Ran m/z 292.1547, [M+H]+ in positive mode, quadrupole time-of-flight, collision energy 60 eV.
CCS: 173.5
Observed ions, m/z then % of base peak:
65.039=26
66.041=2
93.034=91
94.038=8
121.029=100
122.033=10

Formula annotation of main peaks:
121.029 C7H5O2+, 93.034 C6H5O+, 65.039 C5H5+
Identify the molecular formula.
C16H21NO4
Count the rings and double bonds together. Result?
7
Which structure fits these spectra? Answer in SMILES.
CC1CCCCC1NC(=O)COC(=O)c1ccc(O)cc1
